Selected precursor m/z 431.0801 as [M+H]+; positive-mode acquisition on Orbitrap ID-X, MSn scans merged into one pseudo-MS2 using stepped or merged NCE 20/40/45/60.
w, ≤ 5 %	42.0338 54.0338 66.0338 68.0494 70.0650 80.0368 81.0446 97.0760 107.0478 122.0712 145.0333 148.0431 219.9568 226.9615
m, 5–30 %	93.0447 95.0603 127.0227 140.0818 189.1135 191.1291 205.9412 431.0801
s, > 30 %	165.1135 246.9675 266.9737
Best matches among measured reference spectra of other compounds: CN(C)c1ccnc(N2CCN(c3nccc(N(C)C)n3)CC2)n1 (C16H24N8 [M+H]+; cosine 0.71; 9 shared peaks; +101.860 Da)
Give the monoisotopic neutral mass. 430.0728
Candidate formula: C16H18BrF3N6
What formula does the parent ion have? C16H19BrF3N6+
Which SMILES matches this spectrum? CN(C)c1ccnc(N2CCN(c3ncc(Br)cc3C(F)(F)F)CC2)n1
Which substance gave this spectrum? 2-{4-[5-bromo-3-(trifluoromethyl)pyridin-2-yl]piperazin-1-yl}-N,N-dimethylpyrimidin-4-amine
